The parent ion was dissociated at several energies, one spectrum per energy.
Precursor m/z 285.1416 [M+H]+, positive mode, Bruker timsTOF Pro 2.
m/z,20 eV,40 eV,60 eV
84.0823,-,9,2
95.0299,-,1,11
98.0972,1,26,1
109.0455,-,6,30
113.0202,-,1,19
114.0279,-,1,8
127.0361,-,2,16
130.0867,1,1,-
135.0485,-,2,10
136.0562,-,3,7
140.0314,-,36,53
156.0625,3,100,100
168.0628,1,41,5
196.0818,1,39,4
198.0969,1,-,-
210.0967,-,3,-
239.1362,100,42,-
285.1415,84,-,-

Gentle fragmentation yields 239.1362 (C13H17F2N2+) as the main ion, while stronger fragmentation makes 156.0625 (C8H8F2N+) the main ion.
1. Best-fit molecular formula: C14H18F2N2O2
2. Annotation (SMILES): CCC(C(=O)O)N1CCN(c2cc(F)ccc2F)CC1
